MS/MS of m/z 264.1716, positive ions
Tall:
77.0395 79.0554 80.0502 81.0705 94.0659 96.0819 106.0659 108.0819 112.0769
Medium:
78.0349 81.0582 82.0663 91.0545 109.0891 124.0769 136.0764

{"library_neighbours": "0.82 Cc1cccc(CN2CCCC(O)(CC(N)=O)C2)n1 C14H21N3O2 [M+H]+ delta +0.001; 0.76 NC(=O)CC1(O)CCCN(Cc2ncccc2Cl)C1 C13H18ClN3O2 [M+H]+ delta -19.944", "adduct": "[M+H]+", "formula": "C14H21N3O2", "smiles": "NC(=O)CC1(O)CCCN(CCc2ccncc2)C1", "instrument": "Bruker timsTOF Pro 2", "collision_energy": "60 eV"}
